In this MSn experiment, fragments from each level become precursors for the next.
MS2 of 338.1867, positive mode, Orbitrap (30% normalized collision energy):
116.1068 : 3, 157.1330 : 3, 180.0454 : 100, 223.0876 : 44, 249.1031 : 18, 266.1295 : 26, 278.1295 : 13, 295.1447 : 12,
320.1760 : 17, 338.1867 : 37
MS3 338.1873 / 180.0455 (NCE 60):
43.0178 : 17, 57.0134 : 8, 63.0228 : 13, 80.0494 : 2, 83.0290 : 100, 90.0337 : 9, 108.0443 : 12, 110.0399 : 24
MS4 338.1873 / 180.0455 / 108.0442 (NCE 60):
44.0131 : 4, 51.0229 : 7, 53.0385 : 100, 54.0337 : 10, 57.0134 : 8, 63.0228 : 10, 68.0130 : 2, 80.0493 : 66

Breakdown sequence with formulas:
C17H25FN3O3+, minus C8H18N2O gives C9H7FNO2+, minus C3HFO gives C6H6NO+
{"adduct": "[M+H]+", "formula": "C17H24FN3O3", "smiles": "CCC(CO)N1CCN(C(=O)c2cc(NC(C)=O)ccc2F)CC1"}
